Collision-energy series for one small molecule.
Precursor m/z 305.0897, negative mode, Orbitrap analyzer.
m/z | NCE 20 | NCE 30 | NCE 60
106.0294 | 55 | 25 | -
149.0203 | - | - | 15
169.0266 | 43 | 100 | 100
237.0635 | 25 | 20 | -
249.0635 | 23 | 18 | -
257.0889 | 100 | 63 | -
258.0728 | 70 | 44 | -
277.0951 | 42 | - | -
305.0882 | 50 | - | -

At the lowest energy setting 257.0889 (C15H11F2N2-) is the base peak; at the highest, 169.0266 (C9H4F3-) is.
adduct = [M-H]-
fragments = 277.0951 C15H12F3N2-, 258.0728 C15H10F2NO-, 257.0889 C15H11F2N2-, 249.0635 C13H8F3N2-, 169.0266 C9H4F3-, 149.0203 C9H3F2-, 106.0294 C6H4NO-
formula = C16H13F3N2O
smiles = N#CC1(CC(=O)NCC#Cc2ccc(C(F)(F)F)cc2)CC1
